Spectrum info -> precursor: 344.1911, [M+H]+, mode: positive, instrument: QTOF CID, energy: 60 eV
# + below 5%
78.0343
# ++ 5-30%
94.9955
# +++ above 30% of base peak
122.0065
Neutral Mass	343.1831
Candidate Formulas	C18H25N5S (+2.2 ppm), C14H25N5O5 (-5.1 ppm), C17H24F3N3O (-9.7 ppm), C12H30N3O6P (-9.9 ppm); 35 CHNOPSFCl formulas within 10 ppm
Formula	C18H25N5S
Precursor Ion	C18H26N5S+
Fragments	122.0065 C6H4NS+; 94.9955 C5H3S+
Smiles	CN(Cc1ccc(C#N)s1)CC1CCCN(C)C1c1cnn(C)c1
